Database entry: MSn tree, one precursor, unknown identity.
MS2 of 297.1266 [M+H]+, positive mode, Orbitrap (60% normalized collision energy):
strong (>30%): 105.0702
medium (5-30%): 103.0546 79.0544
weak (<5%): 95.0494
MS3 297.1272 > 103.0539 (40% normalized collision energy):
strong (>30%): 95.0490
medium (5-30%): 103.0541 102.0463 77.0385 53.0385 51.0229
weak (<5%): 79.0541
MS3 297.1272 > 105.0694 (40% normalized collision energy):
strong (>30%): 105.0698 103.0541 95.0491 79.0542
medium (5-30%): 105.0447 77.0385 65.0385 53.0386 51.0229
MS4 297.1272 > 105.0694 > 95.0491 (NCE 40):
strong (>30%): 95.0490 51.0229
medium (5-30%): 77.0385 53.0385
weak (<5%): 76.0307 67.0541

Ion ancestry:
C14H21N2O3S+ -(C6H14N2O3S)-> C8H7+
C14H21N2O3S+ -(C6H12N2O3S)-> C8H9+
FORMULA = C14H20N2O3S
SMILES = Cc1cccc(CNC2(C(N)=O)CCS(=O)(=O)CC2)c1
